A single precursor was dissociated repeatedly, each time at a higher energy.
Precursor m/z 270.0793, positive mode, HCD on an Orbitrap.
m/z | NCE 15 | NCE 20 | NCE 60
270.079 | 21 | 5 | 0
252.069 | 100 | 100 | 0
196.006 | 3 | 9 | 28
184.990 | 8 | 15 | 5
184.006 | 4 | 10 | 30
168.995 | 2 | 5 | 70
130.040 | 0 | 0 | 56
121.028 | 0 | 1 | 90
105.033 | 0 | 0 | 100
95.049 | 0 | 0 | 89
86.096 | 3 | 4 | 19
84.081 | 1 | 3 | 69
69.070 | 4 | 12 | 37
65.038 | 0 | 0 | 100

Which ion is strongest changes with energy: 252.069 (C12H14NO3S+) at the low end, 105.033 (C7H5O+) at the high end.
ADDUCT: [M+H]+
FRAGMENTS: 252.069 C12H14NO3S+, 196.006 C8H6NO3S+, 184.990 C7H5O4S+, 184.006 C7H6NO3S+, 168.995 C7H5O3S+, 121.028 C7H5O2+, 105.033 C7H5O+, 95.049 C6H7O+
FORMULA: C12H15NO4S
SMILES: S(=O)(=O)(c1ccccc1C(=O)O)N1CCCCC1
